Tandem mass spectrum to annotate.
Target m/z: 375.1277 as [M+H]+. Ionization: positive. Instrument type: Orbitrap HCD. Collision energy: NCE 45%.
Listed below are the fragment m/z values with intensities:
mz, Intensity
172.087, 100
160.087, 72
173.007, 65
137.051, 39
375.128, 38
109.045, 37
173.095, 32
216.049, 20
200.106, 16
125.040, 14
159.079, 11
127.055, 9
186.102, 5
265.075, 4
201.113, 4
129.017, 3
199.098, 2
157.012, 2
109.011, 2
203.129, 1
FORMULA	C18H19FN4O2S
SMILES	Cc1cc(F)ccc1S(=O)(=O)NCCn1nc(-c2cccnc2)cc1C
